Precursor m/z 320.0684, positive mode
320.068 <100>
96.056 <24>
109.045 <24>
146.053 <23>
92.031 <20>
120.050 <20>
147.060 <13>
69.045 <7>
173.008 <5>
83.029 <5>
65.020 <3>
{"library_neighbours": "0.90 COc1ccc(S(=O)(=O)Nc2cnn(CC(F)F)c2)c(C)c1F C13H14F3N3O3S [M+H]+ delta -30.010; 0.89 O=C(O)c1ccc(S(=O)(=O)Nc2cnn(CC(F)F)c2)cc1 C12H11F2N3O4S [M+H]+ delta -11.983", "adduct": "[M+H]+", "neutral_mass": "319.0602", "formula": "C12H12F3N3O2S", "precursor_ion": "C12H13F3N3O2S+", "diagnostic_ions": "109.045 = fluorobenzyl", "groups": "sulfonamide, benzene ring, pyrazole, aryl fluoride", "smiles": "c1cc(F)cc(C)c1S(=O)(=O)Nc1cnn(CC(F)F)c1", "instrument": "Bruker timsTOF Pro 2", "collision_energy": "20/40/60 eV combined", "ccs": "169.3"}
